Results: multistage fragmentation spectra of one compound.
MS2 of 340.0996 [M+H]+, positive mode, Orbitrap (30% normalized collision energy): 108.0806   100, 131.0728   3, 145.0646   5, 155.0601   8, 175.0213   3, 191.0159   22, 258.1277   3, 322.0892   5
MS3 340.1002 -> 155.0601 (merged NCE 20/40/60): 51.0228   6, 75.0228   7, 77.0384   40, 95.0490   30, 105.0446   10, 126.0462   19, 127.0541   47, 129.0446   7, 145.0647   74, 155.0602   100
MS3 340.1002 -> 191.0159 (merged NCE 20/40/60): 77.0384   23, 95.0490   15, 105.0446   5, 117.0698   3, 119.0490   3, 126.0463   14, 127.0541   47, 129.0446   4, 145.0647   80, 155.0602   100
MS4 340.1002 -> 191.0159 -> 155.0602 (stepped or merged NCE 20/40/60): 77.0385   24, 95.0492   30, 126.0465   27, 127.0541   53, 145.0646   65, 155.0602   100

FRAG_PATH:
C19H18NO3S+ -(C9H11NO)-> C10H7O2S+
1. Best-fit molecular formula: C19H17NO3S
2. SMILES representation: c12ccccc1ccc(S(=O)(=O)CC(=O)Nc1cccc(C)c1)c2
